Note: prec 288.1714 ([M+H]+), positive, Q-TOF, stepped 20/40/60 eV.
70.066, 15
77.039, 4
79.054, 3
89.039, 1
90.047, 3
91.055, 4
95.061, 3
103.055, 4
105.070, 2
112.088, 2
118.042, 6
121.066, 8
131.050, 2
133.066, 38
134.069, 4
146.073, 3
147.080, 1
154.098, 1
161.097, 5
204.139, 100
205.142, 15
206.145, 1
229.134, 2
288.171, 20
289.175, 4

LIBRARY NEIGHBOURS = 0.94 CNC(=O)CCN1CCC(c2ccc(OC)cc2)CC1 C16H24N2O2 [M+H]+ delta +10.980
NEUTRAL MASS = 287.1634
CANDIDATE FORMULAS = C13H22FN3O3 (-1.4 ppm), C8H23ClFN7O (+1.6 ppm), C16H21N3O2 (+2.6 ppm), C15H26ClNO2 (-3.8 ppm); 14 CHNOPSFCl formulas within 10 ppm
FORMULA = C16H21N3O2
FRAGMENTS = 204.139 C13H18NO+, 133.066 C9H9O+, 121.066 C8H9O+, 118.042 C6H4N3+, 70.066 C4H8N+
RDBE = 8
SMILES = COc1ccc(C2CCN(Cc3noc(C)n3)CC2)cc1
NAME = 4-(4-methoxyphenyl)-1-[(5-methyl-1,2,4-oxadiazol-3-yl)methyl]piperidine
